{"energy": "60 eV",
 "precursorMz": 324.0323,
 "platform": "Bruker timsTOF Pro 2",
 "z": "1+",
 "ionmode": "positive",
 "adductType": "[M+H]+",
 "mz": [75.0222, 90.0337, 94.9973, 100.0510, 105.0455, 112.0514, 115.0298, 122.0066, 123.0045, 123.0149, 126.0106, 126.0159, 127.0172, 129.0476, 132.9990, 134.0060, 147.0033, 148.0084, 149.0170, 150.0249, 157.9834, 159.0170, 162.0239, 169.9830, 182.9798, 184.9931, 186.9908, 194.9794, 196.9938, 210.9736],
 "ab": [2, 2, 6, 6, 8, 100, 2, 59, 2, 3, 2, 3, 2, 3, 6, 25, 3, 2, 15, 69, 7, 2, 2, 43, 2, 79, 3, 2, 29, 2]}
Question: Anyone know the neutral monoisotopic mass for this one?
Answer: 323.0244
Question: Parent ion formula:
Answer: C12H11ClN5O2S+
Question: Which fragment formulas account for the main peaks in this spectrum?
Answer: 196.9938 C8H6ClN2S+, 184.9931 C7H6ClN2S+, 169.9830 C7H5ClNS+, 150.0249 C7H6N2S+, 149.0170 C7H5N2S+, 134.0060 C7H4NS+, 132.9990 C7H3NS+, 112.0514 C4H6N3O+
Question: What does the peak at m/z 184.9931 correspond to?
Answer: C7H6ClN2S+
Question: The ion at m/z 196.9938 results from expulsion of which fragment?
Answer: C4H5N3O2
Question: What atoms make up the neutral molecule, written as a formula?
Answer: C12H10ClN5O2S
Question: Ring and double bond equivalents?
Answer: 10
Question: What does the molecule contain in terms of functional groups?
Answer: amide; benzene ring; thiazole; aryl chloride
Question: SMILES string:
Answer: N(C(=O)Cn1ncn(C)c1=O)c1nc2c(Cl)cccc2s1
